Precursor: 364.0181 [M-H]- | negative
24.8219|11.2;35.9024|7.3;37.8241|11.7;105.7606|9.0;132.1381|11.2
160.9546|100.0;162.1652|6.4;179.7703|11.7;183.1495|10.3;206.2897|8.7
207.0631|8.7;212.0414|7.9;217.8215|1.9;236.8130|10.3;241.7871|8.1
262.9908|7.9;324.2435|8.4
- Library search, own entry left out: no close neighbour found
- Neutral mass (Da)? 365.0255
- Which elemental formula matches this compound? C14H17Cl2NO4S
- Which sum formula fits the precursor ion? C14H16Cl2NO4S-
- Count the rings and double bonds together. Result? 6
- 2D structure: C1CC(NC(=O)C(C)Oc2ccc(Cl)cc2Cl)CCS1(=O)=O
- MS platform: Bruker timsTOF Pro 2
- Energy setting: 60 eV
- Collision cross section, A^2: 189.2
